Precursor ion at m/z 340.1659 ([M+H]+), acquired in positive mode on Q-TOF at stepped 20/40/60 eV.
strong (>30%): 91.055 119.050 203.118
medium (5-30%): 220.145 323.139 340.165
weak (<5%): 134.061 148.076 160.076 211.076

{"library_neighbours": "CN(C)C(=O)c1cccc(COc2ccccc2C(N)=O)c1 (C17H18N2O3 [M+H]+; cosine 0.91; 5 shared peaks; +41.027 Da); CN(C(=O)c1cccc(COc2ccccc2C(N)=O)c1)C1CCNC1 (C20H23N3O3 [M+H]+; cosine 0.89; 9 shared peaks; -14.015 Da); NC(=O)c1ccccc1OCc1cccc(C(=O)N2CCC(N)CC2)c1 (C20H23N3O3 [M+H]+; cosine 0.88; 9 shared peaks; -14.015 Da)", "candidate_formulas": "C19H21N3O3 (+1.0 ppm), C12H21N9OS (-1.0 ppm), C14H27F2N3S2 (-8.3 ppm); 45 CHNOPSFCl formulas within 10 ppm", "formula": "C19H21N3O3", "diagnostic_ions": "91.055 = benzyl/tropylium", "groups": "amide; primary amine; benzene ring; pyrrolidine", "smiles": "NC(=O)c1ccccc1OCc1cccc(C(=O)N2CCC(N)C2)c1"}
